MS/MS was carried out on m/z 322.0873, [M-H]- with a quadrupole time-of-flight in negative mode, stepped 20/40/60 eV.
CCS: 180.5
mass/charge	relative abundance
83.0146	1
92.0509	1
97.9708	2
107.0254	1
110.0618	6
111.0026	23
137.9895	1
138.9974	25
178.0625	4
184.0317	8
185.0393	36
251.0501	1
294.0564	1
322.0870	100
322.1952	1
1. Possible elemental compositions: C14H17N3O4S (+1.9 ppm), C11H16ClF2N5O2 (-4.6 ppm), C15H10FN7O (+4.6 ppm), C16H18ClNO4 (+6.6 ppm), C7H17F3N5O4P (-7.6 ppm); 63 CHNOPSFCl formulas within 10 ppm
2. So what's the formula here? C14H17N3O4S
3. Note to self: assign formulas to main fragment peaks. 185.0393 C7H9N2O2S-, 138.9974 C5H3N2OS-, 111.0026 C4H3N2S-
4. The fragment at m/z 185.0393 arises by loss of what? C7H7NO2
5. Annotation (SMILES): CCOC(=O)c1sc(NC(=O)c2c(CC)noc2C)nc1C
